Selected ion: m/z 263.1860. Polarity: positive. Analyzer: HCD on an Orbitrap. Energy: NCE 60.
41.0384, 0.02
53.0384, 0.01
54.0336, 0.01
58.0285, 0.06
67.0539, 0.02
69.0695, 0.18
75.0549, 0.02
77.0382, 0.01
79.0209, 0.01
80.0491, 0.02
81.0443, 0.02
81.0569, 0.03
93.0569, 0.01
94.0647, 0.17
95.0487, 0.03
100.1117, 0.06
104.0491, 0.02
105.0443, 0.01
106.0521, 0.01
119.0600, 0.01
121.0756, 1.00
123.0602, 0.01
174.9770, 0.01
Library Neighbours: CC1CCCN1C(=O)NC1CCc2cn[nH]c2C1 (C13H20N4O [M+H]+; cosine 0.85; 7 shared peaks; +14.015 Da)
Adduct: [M+H]+
Neutral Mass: 262.1794
Formula: C14H22N4O
Rdbe: 6
Smiles: CN(C(=O)NC1CCc2cn[nH]c2C1)C1CCCC1
